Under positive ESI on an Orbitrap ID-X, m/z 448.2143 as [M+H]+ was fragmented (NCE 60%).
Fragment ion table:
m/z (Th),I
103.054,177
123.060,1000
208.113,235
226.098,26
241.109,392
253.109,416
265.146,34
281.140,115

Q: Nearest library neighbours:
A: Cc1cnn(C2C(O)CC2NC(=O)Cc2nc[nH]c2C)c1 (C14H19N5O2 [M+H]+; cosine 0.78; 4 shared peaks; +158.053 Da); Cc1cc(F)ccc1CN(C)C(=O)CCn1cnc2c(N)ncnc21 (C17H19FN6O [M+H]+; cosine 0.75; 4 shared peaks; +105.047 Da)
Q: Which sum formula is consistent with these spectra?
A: C25H26FN5O2
Q: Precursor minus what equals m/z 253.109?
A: C11H14FNO
Q: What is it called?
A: K-Ras-PDEdelta-IN-1
Q: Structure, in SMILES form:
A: Cc1ccc(-n2cc3c(C)nn(CCCC(=O)NCCc4ccc(F)cc4)c(=O)c3n2)cc1
